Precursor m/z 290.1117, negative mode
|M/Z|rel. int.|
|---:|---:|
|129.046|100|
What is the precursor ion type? [M-H]-. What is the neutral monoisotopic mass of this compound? 291.1183. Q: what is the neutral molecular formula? C15H15F2N3O. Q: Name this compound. N-(4,4-difluorocyclohexyl)-1,7-naphthyridine-3-carboxamide. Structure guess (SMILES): n1cc(C(=O)NC2CCC(F)(F)CC2)cc2ccncc12. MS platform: Bruker timsTOF Pro 2. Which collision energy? 40 eV. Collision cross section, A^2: 167.0.
